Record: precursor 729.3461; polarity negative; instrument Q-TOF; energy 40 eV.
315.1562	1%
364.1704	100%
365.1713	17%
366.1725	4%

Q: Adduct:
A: [2M-H]-
Q: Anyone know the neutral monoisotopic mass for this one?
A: 365.1773
Q: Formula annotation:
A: C18H27N3O3S
